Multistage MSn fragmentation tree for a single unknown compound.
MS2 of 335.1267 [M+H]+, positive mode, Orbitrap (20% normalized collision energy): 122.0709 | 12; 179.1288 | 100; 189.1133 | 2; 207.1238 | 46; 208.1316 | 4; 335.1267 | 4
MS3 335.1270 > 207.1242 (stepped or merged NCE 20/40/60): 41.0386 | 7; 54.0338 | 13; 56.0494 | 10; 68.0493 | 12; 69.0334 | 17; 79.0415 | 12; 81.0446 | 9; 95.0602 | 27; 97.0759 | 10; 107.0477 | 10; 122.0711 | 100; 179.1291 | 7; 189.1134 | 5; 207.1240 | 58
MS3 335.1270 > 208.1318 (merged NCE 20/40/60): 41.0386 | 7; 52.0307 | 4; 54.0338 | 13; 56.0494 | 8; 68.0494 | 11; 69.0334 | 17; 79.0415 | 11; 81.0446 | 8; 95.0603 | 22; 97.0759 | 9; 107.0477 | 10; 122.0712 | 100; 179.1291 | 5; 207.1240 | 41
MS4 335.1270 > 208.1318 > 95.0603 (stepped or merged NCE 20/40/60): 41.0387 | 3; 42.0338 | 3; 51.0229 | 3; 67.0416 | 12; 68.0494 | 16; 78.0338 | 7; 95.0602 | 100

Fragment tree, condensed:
C16H20ClN4O2+ -(C6H5ClO)-> C10H15N4O+
C16H20ClN4O2+ -(C6H4ClO)-> C10H16N4O+ -(C5H9N2O)-> C5H7N2+
1. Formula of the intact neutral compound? C16H19ClN4O2
2. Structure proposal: c1(C)c(C=NNC(=O)C(C)(C)Oc2ccc(Cl)cc2)cnn1C
